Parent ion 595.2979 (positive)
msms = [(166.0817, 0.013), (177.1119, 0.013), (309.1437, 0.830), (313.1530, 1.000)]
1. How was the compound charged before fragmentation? [2M+Na]+
2. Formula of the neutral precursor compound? C14H18N6O
3. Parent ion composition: C28H36N12NaO2+
4. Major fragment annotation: 309.1437 C14H18N6NaO+
5. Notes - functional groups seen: amide; aniline nitrogen; benzene ring
6. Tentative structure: CC1CCN(C)c2ccccc2N1C(=O)Cn1cnnn1
7. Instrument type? Bruker timsTOF Pro 2
8. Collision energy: 20 eV
9. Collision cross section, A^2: 238.1
